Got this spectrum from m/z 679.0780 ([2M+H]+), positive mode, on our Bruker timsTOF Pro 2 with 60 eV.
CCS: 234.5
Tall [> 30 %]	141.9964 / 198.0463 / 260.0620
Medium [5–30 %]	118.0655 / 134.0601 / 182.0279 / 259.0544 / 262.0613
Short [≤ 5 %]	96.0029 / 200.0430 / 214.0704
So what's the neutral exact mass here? 339.0347. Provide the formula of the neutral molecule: C13H13N3O4S2. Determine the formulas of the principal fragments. 182.0279 C8H8NO2S+, 141.9964 C5H4NO2S+, 118.0655 C8H8N+. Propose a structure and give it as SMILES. NS(=O)(=O)c1ccc2c(c1)CCN2Cc1csc([N+](=O)[O-])c1.
